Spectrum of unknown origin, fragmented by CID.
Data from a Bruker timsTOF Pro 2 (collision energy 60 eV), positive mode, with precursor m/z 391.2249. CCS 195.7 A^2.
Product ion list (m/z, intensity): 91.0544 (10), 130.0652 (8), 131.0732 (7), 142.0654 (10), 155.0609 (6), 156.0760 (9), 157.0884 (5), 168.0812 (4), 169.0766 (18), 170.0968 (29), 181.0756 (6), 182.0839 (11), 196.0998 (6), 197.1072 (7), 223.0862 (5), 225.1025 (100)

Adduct [M+H]+ -> M = 391.2249 - 1.0073 = 390.2176 Da
Only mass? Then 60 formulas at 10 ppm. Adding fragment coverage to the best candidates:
C19H27FN6O2 -0.8 ppm, 98%
C10H29F2N10O2P -1.1 ppm, 77%
C22H26N6O +2.1 ppm, 100%
C20H31N4O2P -2.2 ppm, 98%
Fragments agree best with C22H26N6O, which has 13 rings plus double bonds and a +2.1 ppm error.
Peak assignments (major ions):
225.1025 C14H13N2O+, loss of C8H14N4
223.0862 C14H11N2O+, loss of C8H16N4
197.1072 C13H13N2+, loss of C9H14N4O
196.0998 C13H12N2+, loss of C9H15N4O
182.0839 C12H10N2+, loss of C10H17N4O
181.0756 C12H9N2+, loss of C10H18N4O
169.0766 C11H9N2+, loss of C11H18N4O
155.0609 C10H7N2+, loss of C12H20N4O
91.0544 C7H7+, loss of C15H20N6O
Fragment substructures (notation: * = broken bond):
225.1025 *C(=O)c1nn(-c2ccccc2C)c2c1CCC2
223.0862 *C(=O)c1nn(-c2ccccc2C)c2c1CCC2
197.1072 *c1nn(-c2ccccc2C)c2c1CCC2
196.0998 *c1nn(-c2ccccc2C)c2c1CCC2
Pretty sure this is Cc1nc(C2CCCN(C(=O)c3nn(-c4ccccc4C)c4c3CCC4)C2)n[nH]1 - formula checks out as C22H26N6O.
